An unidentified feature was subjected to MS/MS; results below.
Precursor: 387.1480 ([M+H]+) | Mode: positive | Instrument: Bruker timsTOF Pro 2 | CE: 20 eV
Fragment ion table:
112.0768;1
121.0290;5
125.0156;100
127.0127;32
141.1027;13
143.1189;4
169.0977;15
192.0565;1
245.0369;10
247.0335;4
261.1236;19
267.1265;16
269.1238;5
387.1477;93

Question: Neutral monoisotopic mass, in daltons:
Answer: 386.1397
Question: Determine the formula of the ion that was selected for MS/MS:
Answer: C21H24ClN2O3+
Question: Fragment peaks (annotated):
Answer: 261.1236 C14H17N2O3+; 245.0369 C14H10ClO2+; 169.0977 C8H13N2O2+; 143.1189 C7H15N2O+; 141.1027 C7H13N2O+; 125.0156 C7H6Cl+; 121.0290 C7H5O2+
Question: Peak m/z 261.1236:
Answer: C14H17N2O3+
Question: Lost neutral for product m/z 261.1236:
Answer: C7H7Cl
Question: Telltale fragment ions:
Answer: 125.0156 = chlorobenzyl
Question: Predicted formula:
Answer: C21H23ClN2O3
Question: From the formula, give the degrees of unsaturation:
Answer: 11
Question: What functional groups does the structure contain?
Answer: amide; tertiary amine; benzene ring; morpholine; pyrrolidine; aryl chloride
Question: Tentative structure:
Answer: CN1CCOC2CN(C(=O)c3ccccc3OCc3ccc(Cl)cc3)CC21
